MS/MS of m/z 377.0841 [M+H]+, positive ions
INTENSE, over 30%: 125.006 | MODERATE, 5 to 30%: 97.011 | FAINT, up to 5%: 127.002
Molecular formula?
C14H20N2O6S2
Assign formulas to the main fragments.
125.006 C6H5OS+; 97.011 C5H5S+
Which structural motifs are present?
carboxylic acid, amide, sulfonamide, morpholine, thiophene
Connectivity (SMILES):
Cc1ccc(C(=O)N2CCOC(CN(CC(=O)O)S(C)(=O)=O)C2)s1
Instrument:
Bruker timsTOF Pro 2
Which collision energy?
60 eV
Collision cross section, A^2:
179.7
